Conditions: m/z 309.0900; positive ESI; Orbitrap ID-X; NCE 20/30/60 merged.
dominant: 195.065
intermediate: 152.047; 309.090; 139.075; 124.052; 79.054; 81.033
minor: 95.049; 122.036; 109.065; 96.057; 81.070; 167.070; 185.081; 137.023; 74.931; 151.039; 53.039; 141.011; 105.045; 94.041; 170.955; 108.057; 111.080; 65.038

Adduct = [M+H]+
Neutral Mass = 308.0831
Precursor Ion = C14H17N2O4S+
Formula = C14H16N2O4S
Rdbe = 8
Name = 3,4,5-trimethoxy-N-(4-methyl-1,3-thiazol-2-yl)benzamide
Smiles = COc1cc(C(=O)Nc2nc(C)cs2)cc(OC)c1OC
